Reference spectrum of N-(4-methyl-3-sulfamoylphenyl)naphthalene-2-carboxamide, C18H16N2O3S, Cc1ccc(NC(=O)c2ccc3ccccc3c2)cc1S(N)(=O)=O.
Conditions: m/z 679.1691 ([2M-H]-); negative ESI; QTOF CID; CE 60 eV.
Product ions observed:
# HIGH (>30%)
339.0810
# MID (5-30%)
211.0179
# LOW (<5%)
79.9818
